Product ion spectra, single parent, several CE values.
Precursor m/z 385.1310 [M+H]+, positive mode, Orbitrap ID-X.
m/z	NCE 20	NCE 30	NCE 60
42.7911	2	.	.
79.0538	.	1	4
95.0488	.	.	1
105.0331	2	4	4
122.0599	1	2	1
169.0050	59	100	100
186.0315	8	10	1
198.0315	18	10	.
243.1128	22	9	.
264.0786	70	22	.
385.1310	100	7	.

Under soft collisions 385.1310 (C21H22ClN2O3+) leads; under hard collisions 169.0050 (C8H6ClO2+) leads.
fragments: 264.0786 C14H15ClNO2+, 243.1128 C14H15N2O2+, 198.0315 C9H9ClNO2+, 186.0315 C8H9ClNO2+, 169.0050 C8H6ClO2+
formula: C21H21ClN2O3
smiles: COc1cc(Cl)ccc1C(=O)N1CC2CC(NC(=O)c3ccccc3)C1C2
